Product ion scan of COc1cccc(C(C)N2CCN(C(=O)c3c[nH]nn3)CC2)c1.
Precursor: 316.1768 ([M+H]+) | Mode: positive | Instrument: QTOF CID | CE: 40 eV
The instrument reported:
mz;relative abundance;label
77.040;0.059;C6H5+
79.055;0.091;C6H7+
85.077;0.071;C4H9N2+
91.055;0.028;C7H7+
96.020;0.038;C3H2N3O+
103.055;0.123;C8H7+
105.071;0.453;C8H9+
120.058;0.100;
135.081;1.000;C9H11O+
139.062;0.135;C5H7N4O+
165.078;0.036;C7H9N4O+
182.105;0.059;C7H12N5O+
